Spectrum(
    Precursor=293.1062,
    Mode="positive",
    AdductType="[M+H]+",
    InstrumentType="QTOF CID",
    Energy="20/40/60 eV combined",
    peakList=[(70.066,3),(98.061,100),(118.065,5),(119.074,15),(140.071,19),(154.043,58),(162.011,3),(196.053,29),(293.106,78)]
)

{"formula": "C15H17ClN2O2", "smiles": "O=C1CCCC(CC(=O)N2CCc3ccc(Cl)cc32)N1", "name": "6-[2-(6-chloro-2,3-dihydro-1H-indol-1-yl)-2-oxoethyl]piperidin-2-one"}
